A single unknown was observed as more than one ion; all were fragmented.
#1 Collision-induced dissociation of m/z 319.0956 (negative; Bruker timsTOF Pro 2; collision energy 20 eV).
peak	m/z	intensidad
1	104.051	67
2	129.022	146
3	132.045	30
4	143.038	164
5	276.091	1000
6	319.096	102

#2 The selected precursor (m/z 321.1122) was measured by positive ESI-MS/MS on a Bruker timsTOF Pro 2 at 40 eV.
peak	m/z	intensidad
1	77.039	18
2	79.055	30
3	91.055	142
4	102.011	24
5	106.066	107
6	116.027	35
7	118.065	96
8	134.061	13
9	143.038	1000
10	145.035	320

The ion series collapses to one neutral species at 320.1029 from 319.0956 as [M-H]-; 320.1049 from 321.1122 as [M+H]+.
{"formula": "C15H17ClN4O2", "fragments": "from the [M+H]+ precursor, 143.038 C6H8ClN2+, 118.065 C8H8N+, 106.066 C7H8N+, 91.055 C7H7+", "smiles": "Cc1nn(CC(=O)NC(C(N)=O)c2ccccc2)c(C)c1Cl"}
